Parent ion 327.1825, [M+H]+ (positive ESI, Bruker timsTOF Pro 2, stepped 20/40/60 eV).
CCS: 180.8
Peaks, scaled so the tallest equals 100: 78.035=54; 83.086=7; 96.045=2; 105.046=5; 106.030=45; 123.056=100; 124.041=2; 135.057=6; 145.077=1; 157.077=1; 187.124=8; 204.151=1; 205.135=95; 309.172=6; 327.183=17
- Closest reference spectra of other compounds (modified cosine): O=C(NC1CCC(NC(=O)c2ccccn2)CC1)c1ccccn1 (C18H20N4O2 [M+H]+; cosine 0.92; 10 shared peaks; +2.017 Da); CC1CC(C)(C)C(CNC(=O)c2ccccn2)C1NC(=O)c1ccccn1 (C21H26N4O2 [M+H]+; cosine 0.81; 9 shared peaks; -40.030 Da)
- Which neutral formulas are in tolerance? C15H23FN4O3 (-0.6 ppm), C18H22N4O2 (+2.9 ppm), C12H24F2N4O4 (-4.1 ppm), C16H32Cl2O2 (-8.3 ppm), C15H23F5N2 (-8.9 ppm); 32 CHNOPSFCl formulas within 10 ppm
- Elemental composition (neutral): C18H22N4O2
- Major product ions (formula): 205.135 C12H17N2O+, 187.124 C12H15N2+, 123.056 C6H7N2O+, 106.030 C6H4NO+, 78.035 C5H4N+
- Common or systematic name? N-{2-methyl-1-[(pyridin-2-yl)formamido]pentan-2-yl}pyridine-2-carboxamide
- Compound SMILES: CCCC(C)(CNC(=O)c1ccccn1)NC(=O)c1ccccn1
